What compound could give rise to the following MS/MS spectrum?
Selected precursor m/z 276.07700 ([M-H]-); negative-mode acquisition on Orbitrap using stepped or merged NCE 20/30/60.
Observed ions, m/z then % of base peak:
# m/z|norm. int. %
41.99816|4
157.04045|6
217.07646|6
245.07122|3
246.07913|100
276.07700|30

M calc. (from [M-H]-): 276.07700 + 1.0073 = 277.0843 Da
How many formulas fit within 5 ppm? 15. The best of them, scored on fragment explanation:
C8H12F5N3O2 -2.5 ppm, 95%
C16H11N3O2 -3.1 ppm, 100%
C7H13FN7O2P -3.5 ppm, 100%
Result: C16H11N3O2 (-3.1 ppm, RDBE 13). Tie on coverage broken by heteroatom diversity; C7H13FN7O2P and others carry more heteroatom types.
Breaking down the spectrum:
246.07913 C16H10N2O-, loss of NO
245.07122 C16H9N2O-, loss of HNO
217.07646 C15H9N2-, loss of CHNO2
Product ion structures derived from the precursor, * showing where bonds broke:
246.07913 *c1c(-c2c(O)[nH]c3ccccc23)[nH]c2ccccc12
245.07122 *c1c(-c2c(O)[nH]c3ccccc23)[nH]c2ccccc12
Matched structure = INDIRUBIN-3'-MONOXIME, C16H11N3O2, c12ccccc1c(N=O)c(-c1c(O)[nH]c3ccccc13)[nH]2
Classification: Indoles and derivatives / Hydroxyindoles
